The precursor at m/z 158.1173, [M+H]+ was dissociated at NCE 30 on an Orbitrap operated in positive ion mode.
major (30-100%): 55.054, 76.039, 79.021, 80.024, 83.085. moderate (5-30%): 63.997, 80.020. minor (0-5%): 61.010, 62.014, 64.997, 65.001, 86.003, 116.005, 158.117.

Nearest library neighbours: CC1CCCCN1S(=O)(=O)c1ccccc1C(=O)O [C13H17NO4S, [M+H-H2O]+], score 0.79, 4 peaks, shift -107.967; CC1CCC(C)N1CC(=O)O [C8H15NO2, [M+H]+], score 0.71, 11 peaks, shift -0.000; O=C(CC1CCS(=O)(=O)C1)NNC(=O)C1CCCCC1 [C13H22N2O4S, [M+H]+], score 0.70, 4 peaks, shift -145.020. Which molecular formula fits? C8H15NO2. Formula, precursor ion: C8H16NO2+. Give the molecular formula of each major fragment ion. 83.085 C6H11+; 76.039 C2H6NO2+; 55.054 C4H7+. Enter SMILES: O=C(O)CNC1CCCCC1. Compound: N-cyclohexylglycine.
